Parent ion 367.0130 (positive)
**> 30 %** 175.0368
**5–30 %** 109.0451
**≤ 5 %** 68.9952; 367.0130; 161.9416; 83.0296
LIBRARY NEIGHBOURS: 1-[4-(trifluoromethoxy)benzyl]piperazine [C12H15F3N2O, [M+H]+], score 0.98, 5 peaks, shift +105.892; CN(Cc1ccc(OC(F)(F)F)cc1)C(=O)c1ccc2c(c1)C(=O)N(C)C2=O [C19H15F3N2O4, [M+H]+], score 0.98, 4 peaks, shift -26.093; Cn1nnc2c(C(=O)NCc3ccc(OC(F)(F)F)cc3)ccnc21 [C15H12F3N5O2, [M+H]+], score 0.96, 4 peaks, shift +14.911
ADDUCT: [M+H]+
NEUTRAL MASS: 366.0053
FORMULA: C13H10ClF3N2O3S
SMILES: CN(Cc1ccc(OC(F)(F)F)cc1)C(=O)c1snc(O)c1Cl
INSTRUMENT: Bruker timsTOF Pro 2
COLLISION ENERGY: 20/40/60 eV combined
CCS: 177.6
